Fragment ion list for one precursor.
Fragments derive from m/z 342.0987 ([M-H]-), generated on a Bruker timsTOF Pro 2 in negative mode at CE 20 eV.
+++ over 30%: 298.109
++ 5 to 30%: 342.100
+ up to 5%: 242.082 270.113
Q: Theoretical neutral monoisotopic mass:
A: 343.1056
Q: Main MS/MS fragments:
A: 298.109 C17H16NO4-
Q: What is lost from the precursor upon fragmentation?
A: CO2 (carbon dioxide) to 298.109
Q: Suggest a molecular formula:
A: C18H17NO6
Q: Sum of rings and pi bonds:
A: 11
Q: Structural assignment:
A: c12ccc(C3CCCN3C(=O)c3cc(C(=O)O)co3)cc1OCCO2
